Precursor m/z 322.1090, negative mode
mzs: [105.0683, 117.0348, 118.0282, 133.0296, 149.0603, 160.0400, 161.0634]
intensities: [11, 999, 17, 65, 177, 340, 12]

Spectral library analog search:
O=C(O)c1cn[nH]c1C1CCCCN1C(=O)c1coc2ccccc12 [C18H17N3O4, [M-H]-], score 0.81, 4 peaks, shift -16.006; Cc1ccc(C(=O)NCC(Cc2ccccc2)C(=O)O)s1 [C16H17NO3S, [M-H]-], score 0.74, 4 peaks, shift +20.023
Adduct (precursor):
[M-H]-
What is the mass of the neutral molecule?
323.1158
What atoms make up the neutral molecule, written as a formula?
C19H17NO4
Please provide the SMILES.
O=C(NCC(Cc1ccccc1)C(=O)O)c1coc2ccccc12
Title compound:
3-[(1-benzofuran-3-yl)formamido]-2-benzylpropanoic acid
Instrument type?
Bruker timsTOF Pro 2
Which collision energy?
40 eV
CCS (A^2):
181.1
